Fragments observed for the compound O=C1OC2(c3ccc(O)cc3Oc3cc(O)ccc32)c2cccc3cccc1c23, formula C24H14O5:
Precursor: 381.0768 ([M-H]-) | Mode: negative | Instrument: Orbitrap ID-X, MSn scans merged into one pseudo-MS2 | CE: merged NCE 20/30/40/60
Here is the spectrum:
mass,I(rel),Annotation
335.070,16,C23H11O3-
336.078,85,C23H12O3-
337.086,100,C23H13O3-
381.075,14,C24H13O5-
